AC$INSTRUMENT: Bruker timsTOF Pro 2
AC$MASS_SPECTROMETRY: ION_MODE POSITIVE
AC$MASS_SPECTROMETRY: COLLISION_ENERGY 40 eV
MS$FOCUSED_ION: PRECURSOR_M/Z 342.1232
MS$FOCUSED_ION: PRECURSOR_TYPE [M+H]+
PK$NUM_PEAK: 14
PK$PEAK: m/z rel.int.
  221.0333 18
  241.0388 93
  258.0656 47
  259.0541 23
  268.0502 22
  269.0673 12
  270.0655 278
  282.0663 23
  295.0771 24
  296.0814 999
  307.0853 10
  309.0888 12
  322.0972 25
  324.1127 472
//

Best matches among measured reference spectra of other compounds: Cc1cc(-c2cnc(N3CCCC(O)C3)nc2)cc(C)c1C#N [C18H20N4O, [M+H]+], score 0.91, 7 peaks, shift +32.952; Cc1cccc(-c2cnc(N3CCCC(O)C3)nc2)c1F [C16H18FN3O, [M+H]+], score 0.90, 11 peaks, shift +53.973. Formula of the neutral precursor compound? C16H15F4N3O. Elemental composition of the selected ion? C16H16F4N3O+. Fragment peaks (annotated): 324.1127 C16H14F4N3+; 296.0814 C14H10F4N3+; 270.0655 C12H8F4N3+; 241.0388 C11H5F4N2+. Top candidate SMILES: OC1CCCN(c2ncc(-c3ccc(F)c(C(F)(F)F)c3)cn2)C1.
